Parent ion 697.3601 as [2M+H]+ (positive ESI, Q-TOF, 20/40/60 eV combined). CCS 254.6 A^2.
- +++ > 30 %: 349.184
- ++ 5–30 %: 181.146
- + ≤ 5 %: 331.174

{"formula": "C18H22F2N4O", "smiles": "CCn1cnnc1C1CCN(C(=O)CCc2cccc(F)c2F)CC1"}
